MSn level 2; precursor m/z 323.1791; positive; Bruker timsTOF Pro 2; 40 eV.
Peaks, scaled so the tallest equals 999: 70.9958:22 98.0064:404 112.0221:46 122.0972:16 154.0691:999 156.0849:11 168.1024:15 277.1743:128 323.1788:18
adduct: [M+H]+
formula: C17H26N2O2S
groups: carboxylic acid; tertiary amine; pyrrolidine; thiazole
smiles: OC(=O)C1CC2CCCCC2N1Cc1csc(C(C)(C)C)n1
